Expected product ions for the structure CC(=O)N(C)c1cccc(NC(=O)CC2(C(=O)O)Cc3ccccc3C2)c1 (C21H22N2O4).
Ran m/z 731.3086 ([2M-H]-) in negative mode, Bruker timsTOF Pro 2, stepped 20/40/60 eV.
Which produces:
above 30% of base peak: 365.1505 | 5-30%: 163.0878 201.0553 321.1599 347.1398 | below 5%: 157.0661 183.0445
Ion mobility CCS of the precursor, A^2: 270.8
